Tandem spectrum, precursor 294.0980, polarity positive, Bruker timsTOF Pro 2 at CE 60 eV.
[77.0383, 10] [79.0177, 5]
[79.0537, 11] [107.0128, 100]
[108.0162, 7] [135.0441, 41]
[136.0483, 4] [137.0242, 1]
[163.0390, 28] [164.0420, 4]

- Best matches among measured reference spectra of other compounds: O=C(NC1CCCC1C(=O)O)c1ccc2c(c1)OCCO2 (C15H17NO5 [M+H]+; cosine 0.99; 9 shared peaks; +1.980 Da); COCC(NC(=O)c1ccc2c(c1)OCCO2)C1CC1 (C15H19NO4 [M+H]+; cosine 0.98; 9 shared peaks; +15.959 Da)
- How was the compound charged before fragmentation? [M+H]+
- Candidate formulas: C14H15NO6 (+2.7 ppm), C8H16FN7S2 (+5.0 ppm), C11H20Cl2F3N (-6.0 ppm); 34 CHNOPSFCl formulas within 10 ppm
- What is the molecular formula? C14H15NO6
- Peak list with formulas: 163.0390 C9H7O3+; 135.0441 C8H7O2+; 107.0128 C6H3O2+; 79.0537 C6H7+; 77.0383 C6H5+
- What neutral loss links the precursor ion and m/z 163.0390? C5H9NO3
- Output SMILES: O=C(O)C1CN(C(=O)c2ccc3c(c2)OCCO3)CCO1
